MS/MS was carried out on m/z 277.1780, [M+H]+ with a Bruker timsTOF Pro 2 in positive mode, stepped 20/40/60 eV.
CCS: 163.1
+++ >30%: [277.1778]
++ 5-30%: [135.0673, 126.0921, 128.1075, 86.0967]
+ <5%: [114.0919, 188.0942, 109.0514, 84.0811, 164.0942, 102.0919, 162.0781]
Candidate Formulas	C13H20N6O (+3.1 ppm), C13H28N2S2 (+4.8 ppm), C18H22F2 (+6.4 ppm), C12H24N2O5 (+8.0 ppm); 12 CHNOPSFCl formulas within 10 ppm
Formula	C13H20N6O
Precursor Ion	C13H21N6O+
Fragments	188.0942 C9H10N5+; 164.0942 C7H10N5+; 135.0673 C6H7N4+; 128.1075 C7H14NO+; 126.0921 C7H12NO+; 114.0919 C6H12NO+; 86.0967 C5H12N+; 84.0811 C5H10N+
Smiles	CCN1CCOC(CNc2cc(C)nc3ncnn23)C1
